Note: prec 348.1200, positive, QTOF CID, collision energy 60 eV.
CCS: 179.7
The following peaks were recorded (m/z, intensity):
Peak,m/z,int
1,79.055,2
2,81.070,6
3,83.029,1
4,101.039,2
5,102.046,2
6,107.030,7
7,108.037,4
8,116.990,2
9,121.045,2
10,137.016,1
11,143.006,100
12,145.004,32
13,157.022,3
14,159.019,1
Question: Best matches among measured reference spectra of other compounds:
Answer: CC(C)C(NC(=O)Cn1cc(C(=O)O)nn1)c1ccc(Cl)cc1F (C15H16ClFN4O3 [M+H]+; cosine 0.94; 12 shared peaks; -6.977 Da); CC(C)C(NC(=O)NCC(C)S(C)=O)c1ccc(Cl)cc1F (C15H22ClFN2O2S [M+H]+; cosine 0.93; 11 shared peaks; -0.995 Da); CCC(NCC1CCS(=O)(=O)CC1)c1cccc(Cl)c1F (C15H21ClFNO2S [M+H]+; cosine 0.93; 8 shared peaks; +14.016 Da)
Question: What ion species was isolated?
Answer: [M+H]+
Question: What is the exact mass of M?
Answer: 347.1122
Question: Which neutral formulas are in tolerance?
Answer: C16H23ClFNO2S (+1.5 ppm), C18H22NO2PS (+5.3 ppm), C19H19F2NOS (-8.1 ppm), C14H16F3N3O4 (+9.9 ppm); 75 CHNOPSFCl formulas within 10 ppm
Question: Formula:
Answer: C16H23ClFNO2S
Question: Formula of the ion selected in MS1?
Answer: C16H24ClFNO2S+
Question: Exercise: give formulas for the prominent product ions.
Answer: 143.006 C7H5ClF+, 108.037 C7H5F+, 107.030 C7H4F+, 81.070 C6H9+
Question: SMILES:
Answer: CC(C)C(NCC1CCS(=O)(=O)CC1)c1ccc(Cl)cc1F
